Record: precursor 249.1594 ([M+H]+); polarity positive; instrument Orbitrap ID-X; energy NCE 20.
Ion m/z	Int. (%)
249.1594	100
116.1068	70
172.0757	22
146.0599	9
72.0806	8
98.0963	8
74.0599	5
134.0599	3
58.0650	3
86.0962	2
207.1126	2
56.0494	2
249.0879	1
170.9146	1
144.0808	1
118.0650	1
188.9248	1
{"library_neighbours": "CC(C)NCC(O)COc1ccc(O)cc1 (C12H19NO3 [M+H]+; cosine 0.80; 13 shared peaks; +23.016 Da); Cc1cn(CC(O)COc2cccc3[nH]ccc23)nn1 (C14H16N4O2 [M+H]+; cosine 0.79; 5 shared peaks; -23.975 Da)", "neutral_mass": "248.1525", "candidate_formulas": "C14H20N2O2 (-1.4 ppm), C9H21ClN6 (+2.0 ppm), C7H20N8S (-4.2 ppm), C7H17FN8O (+4.8 ppm)", "formula": "C14H20N2O2", "fragments": "172.0757 C11H10NO+, 146.0599 C9H8NO+, 134.0599 C8H8NO+, 116.1068 C6H14NO+, 98.0963 C6H12N+, 74.0599 C3H8NO+, 72.0806 C4H10N+", "class": "Organoheterocyclic compounds > Indoles and derivatives > Indoles", "smiles": "N(CC(O)COc1cccc2[nH]ccc12)C(C)C", "name": "pindolol"}
